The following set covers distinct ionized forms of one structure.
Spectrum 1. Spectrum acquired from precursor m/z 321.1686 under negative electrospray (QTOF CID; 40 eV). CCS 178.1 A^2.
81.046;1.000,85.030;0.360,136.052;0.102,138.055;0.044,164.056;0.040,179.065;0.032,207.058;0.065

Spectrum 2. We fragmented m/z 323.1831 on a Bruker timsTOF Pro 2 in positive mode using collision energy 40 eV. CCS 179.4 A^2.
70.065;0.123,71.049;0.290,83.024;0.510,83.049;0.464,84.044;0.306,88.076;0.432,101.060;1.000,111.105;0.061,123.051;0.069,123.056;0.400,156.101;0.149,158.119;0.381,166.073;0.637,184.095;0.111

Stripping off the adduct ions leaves 322.1759 from 321.1686 as [M-H]-, 322.1758 from 323.1831 as [M+H]+.
Identify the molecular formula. C14H22N6O3. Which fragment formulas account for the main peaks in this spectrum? from the [M-H]- precursor, 164.056 C6H6N5O-; 138.055 C7H8NO2-; 85.030 C4H5O2-; 81.046 C4H5N2-. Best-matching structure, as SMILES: CC1CN(C(=O)NCc2nnnn2C2CC2)CC2(CCOC2)O1.
